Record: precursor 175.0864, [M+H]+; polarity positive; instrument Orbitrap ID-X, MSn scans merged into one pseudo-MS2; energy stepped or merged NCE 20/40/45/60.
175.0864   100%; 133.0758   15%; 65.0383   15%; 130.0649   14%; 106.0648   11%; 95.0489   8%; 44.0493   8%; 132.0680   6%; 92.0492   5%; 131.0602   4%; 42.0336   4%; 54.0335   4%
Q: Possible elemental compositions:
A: C10H10N2O (-1.1 ppm)
Q: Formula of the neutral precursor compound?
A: C10H10N2O
Q: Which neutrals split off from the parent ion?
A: CH3NO (formamide (or NH3 + CO)) to 130.0649
Q: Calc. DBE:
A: 7
Q: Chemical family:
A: Pyrazolines
Q: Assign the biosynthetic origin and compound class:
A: Alkaloids / Anthranilic acid alkaloids
Q: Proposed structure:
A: CC1=NN(c2ccccc2)C(=O)C1
Q: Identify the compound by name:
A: edaravone
